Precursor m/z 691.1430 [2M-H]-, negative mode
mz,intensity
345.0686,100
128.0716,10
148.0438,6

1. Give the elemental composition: C14H19ClN2O4S
2. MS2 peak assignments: 148.0438 C5H10NO2S-; 128.0716 C6H10NO2-
3. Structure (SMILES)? CN(Cc1cccc(Cl)c1)S(=O)(=O)N1CCC(C(=O)O)CC1
4. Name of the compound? 1-{[(3-chlorophenyl)methyl](methyl)sulfamoyl}piperidine-4-carboxylic acid
5. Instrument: Bruker timsTOF Pro 2
6. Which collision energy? stepped 20/40/60 eV
7. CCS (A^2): 250.9
